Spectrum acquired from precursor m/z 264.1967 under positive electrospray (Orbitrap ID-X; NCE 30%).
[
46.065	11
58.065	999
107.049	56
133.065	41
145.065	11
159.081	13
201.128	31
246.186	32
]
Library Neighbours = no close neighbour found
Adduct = [M+H]+
Formula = C16H25NO2
Precursor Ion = C16H26NO2+
Smiles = CN(C)CC(c1ccc(O)cc1)C1(O)CCCCC1
Name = Desvenlafaxine
